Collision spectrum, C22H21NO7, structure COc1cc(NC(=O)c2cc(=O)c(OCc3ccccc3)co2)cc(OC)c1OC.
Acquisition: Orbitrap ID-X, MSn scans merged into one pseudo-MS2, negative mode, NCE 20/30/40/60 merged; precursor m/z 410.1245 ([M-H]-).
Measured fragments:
        mass       Height        label
      41.003            6
      44.998            8
      63.995            4         C4O-
      65.003           14        C4HO-
      68.998            7
      82.006           80      C4H2O2-
     110.001          100      C5H2O3-
     145.065            6
     173.060            8     C11H9O2-
     201.055           85     C12H9O3-
     218.009            7
     245.045            5
     246.004           13
     261.027            5
     276.051            5   C13H10NO6-
     289.022            5
     319.069           14   C15H13NO7-
     380.077            7   C20H14NO7-
     395.101            9   C21H17NO7-
     410.124           48   C22H20NO7-
